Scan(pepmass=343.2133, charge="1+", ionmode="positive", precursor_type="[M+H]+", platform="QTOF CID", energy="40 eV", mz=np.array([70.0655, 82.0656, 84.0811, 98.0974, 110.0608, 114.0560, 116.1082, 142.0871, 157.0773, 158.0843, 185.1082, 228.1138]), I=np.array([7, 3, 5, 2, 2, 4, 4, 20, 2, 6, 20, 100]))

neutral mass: 342.2056
precursor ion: C19H27N4O2+
fragments: 228.1138 C13H14N3O+; 185.1082 C12H13N2+; 158.0843 C10H10N2+; 142.0871 C7H12NO2+; 116.1082 C6H14NO+; 114.0560 C5H8NO2+; 84.0811 C5H10N+; 70.0655 C4H8N+
diagnostic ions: 84.0811 = tetrahydropyridinium (piperidine type)
formula: C19H26N4O2
rdbe: 9
groups: methoxy, urea, benzene ring, piperidine, imidazole
name: 2-[1-(4-methoxypiperidine-1-carbonyl)piperidin-4-yl]-1H-1,3-benzodiazole
smiles: COC1CCN(C(=O)N2CCC(c3nc4ccccc4[nH]3)CC2)CC1
